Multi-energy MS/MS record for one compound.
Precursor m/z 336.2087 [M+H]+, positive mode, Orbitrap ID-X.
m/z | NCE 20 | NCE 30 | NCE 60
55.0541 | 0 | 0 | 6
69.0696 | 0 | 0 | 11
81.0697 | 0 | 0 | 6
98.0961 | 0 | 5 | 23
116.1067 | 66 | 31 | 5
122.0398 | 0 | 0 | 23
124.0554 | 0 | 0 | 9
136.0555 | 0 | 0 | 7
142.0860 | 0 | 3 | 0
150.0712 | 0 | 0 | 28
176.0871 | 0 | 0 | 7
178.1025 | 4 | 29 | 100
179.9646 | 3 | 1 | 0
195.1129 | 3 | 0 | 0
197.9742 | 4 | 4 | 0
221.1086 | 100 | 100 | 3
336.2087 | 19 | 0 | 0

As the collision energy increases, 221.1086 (C12H14FN2O+) gives way to 178.1025 (C11H13FN+) as the dominant ion.
Fragments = 221.1086 C12H14FN2O+; 178.1025 C11H13FN+; 150.0712 C9H9FN+; 122.0398 C7H5FN+; 116.1067 C6H14NO+; 98.0961 C6H12N+; 69.0696 C5H9+
Formula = C18H26FN3O2
Smiles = CC(O)C1CCN(C(=O)NC2CCCN(c3ccccc3F)C2)C1
